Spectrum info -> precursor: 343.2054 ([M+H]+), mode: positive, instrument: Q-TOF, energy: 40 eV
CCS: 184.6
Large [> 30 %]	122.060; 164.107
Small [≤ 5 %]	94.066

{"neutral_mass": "342.1977", "precursor_ion": "C17H31N2O3S+", "fragments": "164.107 C10H14NO+; 122.060 C7H8NO+", "formula": "C17H30N2O3S", "rdbe": "4", "groups": "amide, sulfone", "smiles": "CCC(CC)(CNC(=O)c1cc(C)n(C(C)C)c1C)S(C)(=O)=O"}
